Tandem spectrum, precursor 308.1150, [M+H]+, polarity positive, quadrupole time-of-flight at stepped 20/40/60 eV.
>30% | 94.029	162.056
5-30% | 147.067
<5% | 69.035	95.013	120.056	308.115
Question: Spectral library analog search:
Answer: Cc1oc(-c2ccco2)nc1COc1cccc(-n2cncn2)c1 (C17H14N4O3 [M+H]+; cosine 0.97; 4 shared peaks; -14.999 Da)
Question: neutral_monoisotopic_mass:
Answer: 307.1069
Question: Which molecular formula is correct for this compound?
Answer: C16H13N5O2
Question: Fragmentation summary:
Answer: 162.056 C9H8NO2+, 147.067 C7H7N4+, 94.029 C5H4NO+
Question: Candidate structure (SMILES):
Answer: c1(-c2nc(Cn3ccnc3-c3cnccn3)c(C)o2)ccco1
